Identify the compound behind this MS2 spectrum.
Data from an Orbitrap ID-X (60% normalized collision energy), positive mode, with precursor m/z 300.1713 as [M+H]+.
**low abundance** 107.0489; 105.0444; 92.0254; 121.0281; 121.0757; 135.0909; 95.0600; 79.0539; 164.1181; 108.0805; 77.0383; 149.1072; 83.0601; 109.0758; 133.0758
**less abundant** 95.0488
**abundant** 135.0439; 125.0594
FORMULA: C17H21N3O2
SMILES: c1(C2CCCN(C(=O)c3cccc(OC)c3)C2)cncn1C
